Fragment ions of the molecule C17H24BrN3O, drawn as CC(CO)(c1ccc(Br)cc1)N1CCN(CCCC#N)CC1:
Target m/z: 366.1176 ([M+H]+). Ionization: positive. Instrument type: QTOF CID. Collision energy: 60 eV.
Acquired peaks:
84.069/0.17 C4H8N2+;85.077/0.08 C4H9N2+;87.093/0.07 C4H11N2+;91.054/0.57;94.063/0.04;108.080/0.04 C7H10N+;111.092/1.00 C6H11N2+;115.055/0.10 C9H7+;116.063/0.16 C9H8+;120.081/0.08 C8H10N+;134.073/0.16;154.135/0.58 C8H16N3+
Ion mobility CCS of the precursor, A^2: 178.9
